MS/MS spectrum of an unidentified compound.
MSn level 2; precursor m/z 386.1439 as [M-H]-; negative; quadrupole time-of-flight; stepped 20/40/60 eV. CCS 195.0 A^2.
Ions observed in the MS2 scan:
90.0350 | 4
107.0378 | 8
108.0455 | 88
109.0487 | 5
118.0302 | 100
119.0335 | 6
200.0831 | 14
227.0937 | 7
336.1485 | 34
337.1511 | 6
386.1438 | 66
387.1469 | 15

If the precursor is [M-H]-, then M = 386.1439 + 1.0073 = 387.1512 Da.
92 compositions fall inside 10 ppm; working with C19H19F2N5O2 (+1.3 ppm; RDBE 12).
With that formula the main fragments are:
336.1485 C18H18N5O2-, loss of CF2
227.0937 C12H11N4O-, loss of C7H7F2NO
200.0831 C11H10N3O-, loss of C8H8F2N2O
118.0302 C7H4NO-, loss of C12H14F2N4O
108.0455 C6H6NO-, loss of C13H12F2N4O
90.0350 C6H4N-, loss of C13H14F2N4O2
Fragment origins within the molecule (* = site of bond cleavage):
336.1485 *Oc1ccccc1NC(=O)CN1CCN(c2cc(C#N)ccn2)CC1
227.0937 *C(=O)CN1CCN(c2cc(C#N)ccn2)CC1
200.0831 *C(=O)CN1CCN(c2cc(*)ccn2)CC1
118.0302 *C(=O)Nc1ccccc1*
Spectrum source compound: N#Cc1ccnc(N2CCN(CC(=O)Nc3ccccc3OC(F)F)CC2)c1, C19H19F2N5O2.
